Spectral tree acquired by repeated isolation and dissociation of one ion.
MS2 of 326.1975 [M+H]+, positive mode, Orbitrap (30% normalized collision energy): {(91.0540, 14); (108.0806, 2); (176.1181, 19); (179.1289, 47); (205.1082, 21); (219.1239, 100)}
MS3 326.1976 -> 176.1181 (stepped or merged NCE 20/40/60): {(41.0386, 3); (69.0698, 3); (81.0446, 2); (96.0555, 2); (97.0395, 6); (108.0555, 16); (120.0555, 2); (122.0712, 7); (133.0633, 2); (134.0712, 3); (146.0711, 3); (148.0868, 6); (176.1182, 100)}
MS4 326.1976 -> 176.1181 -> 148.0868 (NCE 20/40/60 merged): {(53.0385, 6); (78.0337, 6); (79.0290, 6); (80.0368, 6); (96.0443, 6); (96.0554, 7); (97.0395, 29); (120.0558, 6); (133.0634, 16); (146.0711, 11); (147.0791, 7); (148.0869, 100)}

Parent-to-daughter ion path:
C18H24N5O+ -(C8H10N2O)-> C10H14N3+ -(C2H4)-> C8H10N3+
FORMULA	C18H23N5O
SMILES	O=C(NCc1ccccc1)NCC1CCN(c2ncccn2)CC1
